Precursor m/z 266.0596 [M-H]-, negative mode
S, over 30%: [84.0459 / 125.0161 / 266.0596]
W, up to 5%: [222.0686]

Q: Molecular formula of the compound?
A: C13H14ClNO3
Q: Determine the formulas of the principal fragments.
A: 222.0686 C12H13ClNO-; 125.0161 C7H6Cl-; 84.0459 C4H6NO-
Q: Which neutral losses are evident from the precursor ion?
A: CO2 (carbon dioxide) to 222.0686
Q: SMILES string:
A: O=C(O)C1(C(=O)NCCc2ccccc2Cl)CC1
Q: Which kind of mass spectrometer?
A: Bruker timsTOF Pro 2
Q: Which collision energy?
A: 20 eV
Q: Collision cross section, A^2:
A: 163.2
